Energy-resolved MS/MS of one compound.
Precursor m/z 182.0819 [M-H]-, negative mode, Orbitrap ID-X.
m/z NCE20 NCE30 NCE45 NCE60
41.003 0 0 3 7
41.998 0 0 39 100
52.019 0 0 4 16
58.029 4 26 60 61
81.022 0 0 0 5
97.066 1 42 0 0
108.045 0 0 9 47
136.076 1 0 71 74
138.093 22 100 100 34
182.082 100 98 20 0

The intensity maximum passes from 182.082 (C9H12NO3-) at low energy to 41.998 (CNO-) at high energy.
{"formula": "C9H13NO3", "smiles": "O=C1CC2CCC(C(=O)O)CC2N1"}
